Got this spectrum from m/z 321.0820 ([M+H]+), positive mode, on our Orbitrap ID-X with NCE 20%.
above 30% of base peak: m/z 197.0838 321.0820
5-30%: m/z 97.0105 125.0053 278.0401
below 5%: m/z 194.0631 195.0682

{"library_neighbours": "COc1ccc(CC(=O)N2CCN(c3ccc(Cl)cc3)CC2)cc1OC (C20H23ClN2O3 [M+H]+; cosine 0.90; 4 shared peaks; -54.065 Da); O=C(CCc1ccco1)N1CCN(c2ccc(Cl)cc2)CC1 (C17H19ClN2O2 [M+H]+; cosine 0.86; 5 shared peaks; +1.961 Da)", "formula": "C16H17ClN2OS", "precursor_ion": "C16H18ClN2OS+", "fragments": "278.0401 C14H13ClNOS+; 197.0838 C10H14ClN2+; 195.0682 C10H12ClN2+; 194.0631 C10H12NOS+; 125.0053 C6H5OS+; 97.0105 C5H5S+", "smiles": "O=C(Cc1cccs1)N1CCN(c2cccc(Cl)c2)CC1", "name": "1-(3-chlorophenyl)-4-(2-thienylacetyl)piperazine"}
